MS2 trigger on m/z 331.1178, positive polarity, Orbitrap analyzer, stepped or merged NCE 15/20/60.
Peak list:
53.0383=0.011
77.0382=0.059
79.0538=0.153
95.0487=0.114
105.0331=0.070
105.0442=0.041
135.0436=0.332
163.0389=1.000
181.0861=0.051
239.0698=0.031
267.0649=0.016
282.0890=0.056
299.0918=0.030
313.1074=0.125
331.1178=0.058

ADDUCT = [M+H-H2O]+
NEUTRAL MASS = 348.1209
PRECURSOR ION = C18H19O6+
FRAGMENTS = 313.1074 C18H17O5+, 282.0890 C17H14O4+, 163.0389 C9H7O3+, 135.0436 C8H7O2+, 105.0331 C7H5O+, 95.0487 C6H7O+, 79.0538 C6H7+, 77.0382 C6H5+
NEUTRAL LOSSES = H2O (water) to 313.1074
DIAGNOSTIC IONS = 135.0436 = methylenedioxybenzyl or methoxybenzoyl, 77.0382 = phenyl
FORMULA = C18H20O7
RDBE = 9
GROUPS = alcohol; methoxy; benzene ring
SMILES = COc1cc(C(O)c2cc3c(cc2CO)OCO3)cc(OC)c1OC
